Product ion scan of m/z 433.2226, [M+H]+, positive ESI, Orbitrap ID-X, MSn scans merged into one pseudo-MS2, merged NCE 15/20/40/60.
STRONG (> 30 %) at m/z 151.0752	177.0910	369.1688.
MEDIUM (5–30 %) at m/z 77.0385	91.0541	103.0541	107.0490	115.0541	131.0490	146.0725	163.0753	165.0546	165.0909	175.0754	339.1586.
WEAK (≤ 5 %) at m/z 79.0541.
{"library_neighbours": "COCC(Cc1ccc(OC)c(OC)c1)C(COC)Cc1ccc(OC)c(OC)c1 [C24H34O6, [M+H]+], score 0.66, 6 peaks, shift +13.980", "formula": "C24H32O7", "precursor_ion": "C24H33O7+", "class": "Lignans, neolignans and related compounds > Dibenzylbutane lignans", "np_class": "Shikimates and Phenylpropanoids; Lignans; Dibenzylbutane lignans", "groups": "methoxy; benzene ring", "smiles": "COCC(Cc1ccc(OC)c(OC)c1)C(COC)Cc1cc(OC)c2c(c1)OCO2", "name": "Niranthin"}
